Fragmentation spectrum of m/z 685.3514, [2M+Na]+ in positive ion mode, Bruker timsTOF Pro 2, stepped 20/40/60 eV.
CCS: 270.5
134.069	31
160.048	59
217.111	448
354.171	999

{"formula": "C17H22FN5O", "fragments": "354.171 C17H22FN5NaO+; 217.111 C11H15FN2Na+; 160.048 C6H7N3NaO+; 134.069 C5H9N3Na+", "rdbe": "9", "groups": "aniline nitrogen; urea; benzene ring; piperidine; pyrazole; aryl fluoride", "smiles": "Cc1cc(NC(=O)NC2CCCN(c3ccccc3F)C2)nn1C"}
